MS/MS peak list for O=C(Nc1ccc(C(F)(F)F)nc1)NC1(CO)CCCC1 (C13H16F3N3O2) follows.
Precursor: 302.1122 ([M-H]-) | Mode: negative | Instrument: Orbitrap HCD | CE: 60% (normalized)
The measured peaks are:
Dominant (>30%): 161.0327 [C6H4F3N2-], 141.0265 [C6H3F2N2-] | Intermediate (5-30%): 101.0140 [C6HN2-], 121.0203 [C6H2FN2-], 41.9981 [CNO-] | Minor (<5%): 165.0093, 50.0032, 139.0309
